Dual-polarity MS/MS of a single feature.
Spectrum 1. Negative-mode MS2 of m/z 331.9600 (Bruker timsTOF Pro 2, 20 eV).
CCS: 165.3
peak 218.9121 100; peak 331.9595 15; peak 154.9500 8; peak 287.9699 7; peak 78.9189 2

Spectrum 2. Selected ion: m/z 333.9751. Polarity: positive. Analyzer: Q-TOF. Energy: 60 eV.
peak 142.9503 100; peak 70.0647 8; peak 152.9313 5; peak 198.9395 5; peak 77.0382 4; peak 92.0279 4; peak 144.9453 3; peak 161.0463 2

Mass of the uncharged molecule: 332.9673 from 331.9600 as [M-H]-; 332.9678 from 333.9751 as [M+H]+.
Formula	C11H12BrNO4S
Fragments	from the [M+H]+ precursor, 198.9395 C7H4BrO2+; 77.0382 C6H5+; 70.0647 C4H8N+
Name	3-bromo-4-(pyrrolidine-1-sulfonyl)benzoic acid
Smiles	O=C(O)c1ccc(S(=O)(=O)N2CCCC2)c(Br)c1
